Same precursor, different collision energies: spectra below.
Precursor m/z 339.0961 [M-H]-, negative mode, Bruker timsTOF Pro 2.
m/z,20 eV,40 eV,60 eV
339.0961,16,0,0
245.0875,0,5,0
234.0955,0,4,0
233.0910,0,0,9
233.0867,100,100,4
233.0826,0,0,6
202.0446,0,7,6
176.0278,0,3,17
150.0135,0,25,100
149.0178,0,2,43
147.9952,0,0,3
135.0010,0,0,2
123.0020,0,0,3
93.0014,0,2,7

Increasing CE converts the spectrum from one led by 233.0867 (C11H13N4S-) to one led by 150.0135 (C6H4N3S-).
FRAGMENTS	233.0867 C11H13N4S-, 176.0278 C8H6N3S-, 150.0135 C6H4N3S-, 149.0178 C7H5N2S-
FORMULA	C14H20N4O2S2
SMILES	CS(=O)(=O)CCN1CCC(Nc2ncnc3ccsc23)CC1
